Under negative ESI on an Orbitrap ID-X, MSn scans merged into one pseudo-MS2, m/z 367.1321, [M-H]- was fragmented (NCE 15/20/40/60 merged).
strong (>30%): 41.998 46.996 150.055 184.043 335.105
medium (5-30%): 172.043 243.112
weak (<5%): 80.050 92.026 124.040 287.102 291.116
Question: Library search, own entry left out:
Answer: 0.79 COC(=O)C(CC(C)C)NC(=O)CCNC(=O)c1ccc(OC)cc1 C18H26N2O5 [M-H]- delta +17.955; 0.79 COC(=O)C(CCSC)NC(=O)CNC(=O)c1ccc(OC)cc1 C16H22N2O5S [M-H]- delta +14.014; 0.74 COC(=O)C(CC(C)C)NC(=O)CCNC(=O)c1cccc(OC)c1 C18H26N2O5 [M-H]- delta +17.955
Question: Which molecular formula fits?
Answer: C17H24N2O5S
Question: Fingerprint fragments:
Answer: 41.998 = cyanate
Question: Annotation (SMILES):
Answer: C(CC(NC(=O)CCNC(=O)c1cccc(OC)c1)C(=O)OC)SC
